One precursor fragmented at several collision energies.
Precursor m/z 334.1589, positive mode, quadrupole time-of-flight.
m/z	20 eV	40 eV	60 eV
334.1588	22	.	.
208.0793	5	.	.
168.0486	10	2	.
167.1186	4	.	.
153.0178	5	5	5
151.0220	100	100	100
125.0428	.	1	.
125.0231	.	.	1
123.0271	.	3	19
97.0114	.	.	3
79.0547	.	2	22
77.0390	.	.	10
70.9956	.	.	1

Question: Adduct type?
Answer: [M+H]+
Question: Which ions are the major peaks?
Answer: 168.0486 C8H10NOS+, 151.0220 C8H7OS+, 123.0271 C7H7S+
Question: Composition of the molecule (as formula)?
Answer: C17H23N3O2S
Question: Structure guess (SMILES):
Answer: CC(C)(C)c1nc(C(C)(C)NC(=O)c2cc3c(s2)CCC3)no1
Question: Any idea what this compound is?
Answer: N-[2-(5-tert-butyl-1,2,4-oxadiazol-3-yl)propan-2-yl]-4H,5H,6H-cyclopenta[b]thiophene-2-carboxamide
